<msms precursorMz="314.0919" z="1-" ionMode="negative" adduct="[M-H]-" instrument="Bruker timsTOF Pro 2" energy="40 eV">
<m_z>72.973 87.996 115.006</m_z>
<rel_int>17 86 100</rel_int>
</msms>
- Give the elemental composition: C13H18ClN3O4
- Propose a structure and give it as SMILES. Cn1ncc(Cl)c1C(=O)N(CCC(=O)O)CC1CCCO1
